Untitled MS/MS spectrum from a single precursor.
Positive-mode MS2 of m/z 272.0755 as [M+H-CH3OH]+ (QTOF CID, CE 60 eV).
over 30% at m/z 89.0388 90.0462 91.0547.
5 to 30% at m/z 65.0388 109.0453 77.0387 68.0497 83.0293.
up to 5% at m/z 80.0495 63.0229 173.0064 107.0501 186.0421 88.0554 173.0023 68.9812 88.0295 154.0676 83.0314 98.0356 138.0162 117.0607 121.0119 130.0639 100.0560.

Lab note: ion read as [M+H-CH3OH]+, so M = 272.0755 + 31.0189 = 303.0944 Da.
Formula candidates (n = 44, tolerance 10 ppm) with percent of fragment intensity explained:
C11H12F3N5O2 +0.4 ppm, 98%
C13H18FNO4S +1.3 ppm, 99%
C12H16F2N3O2P -1.3 ppm, 99%
C7H19FN5O3PS +4.7 ppm, 99%
C13H15F2NO5 +8.6 ppm, 98%
Coverage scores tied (C13H18FNO4S, C12H16F2N3O2P); formula set to C13H18FNO4S (+1.3 ppm, RDBE 5).
MS2 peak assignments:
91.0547 C7H7+, loss of C5H8FNO3S; benzyl/tropylium
90.0462 C7H6+, loss of C5H9FNO3S
89.0388 C7H5+, loss of C5H10FNO3S
77.0387 C6H5+, loss of C6H10FNO3S; phenyl
65.0388 C5H5+, loss of C7H10FNO3S
Fragment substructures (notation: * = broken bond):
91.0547 *Cc1cccc(*)c1
90.0462 *Cc1cccc(*)c1
89.0388 *Cc1cccc(*)c1
77.0387 *c1cccc(*)c1
Structure: COCc1cccc(S(=O)(=O)N2CC(F)CC2CO)c1 (C13H18FNO4S).
